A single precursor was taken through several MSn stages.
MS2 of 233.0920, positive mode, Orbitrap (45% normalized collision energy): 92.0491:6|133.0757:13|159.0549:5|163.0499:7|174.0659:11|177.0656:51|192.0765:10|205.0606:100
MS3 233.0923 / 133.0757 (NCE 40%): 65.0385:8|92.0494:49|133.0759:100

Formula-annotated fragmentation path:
C12H13N2O3+, minus C4H4O3 gives C8H9N2+
The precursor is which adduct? [M+H]+
Which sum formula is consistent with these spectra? C12H12N2O3
Can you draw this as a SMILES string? CCn1c(=O)c(C)nc2cc(C(=O)O)ccc21
